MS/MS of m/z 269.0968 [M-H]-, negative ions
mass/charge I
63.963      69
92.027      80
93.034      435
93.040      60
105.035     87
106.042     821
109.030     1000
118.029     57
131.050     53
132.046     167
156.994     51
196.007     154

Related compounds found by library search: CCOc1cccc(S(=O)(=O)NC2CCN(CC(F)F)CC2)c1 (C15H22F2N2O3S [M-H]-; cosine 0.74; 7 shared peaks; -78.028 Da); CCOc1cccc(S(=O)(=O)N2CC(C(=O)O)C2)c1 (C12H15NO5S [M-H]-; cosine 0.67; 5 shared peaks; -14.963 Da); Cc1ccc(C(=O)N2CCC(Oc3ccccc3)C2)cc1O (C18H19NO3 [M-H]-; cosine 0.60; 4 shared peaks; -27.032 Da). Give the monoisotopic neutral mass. 270.1038. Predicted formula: C12H18N2O3S. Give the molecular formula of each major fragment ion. 196.007 C8H6NO3S-; 106.042 C7H6O-; 105.035 C7H5O-; 93.034 C6H5O-; 92.027 C6H4O-; 63.963 O2S-. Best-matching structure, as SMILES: CCOc1cccc(S(=O)(=O)NC2CC(N)C2)c1. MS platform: Bruker timsTOF Pro 2. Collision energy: 60 eV. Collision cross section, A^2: 165.7.
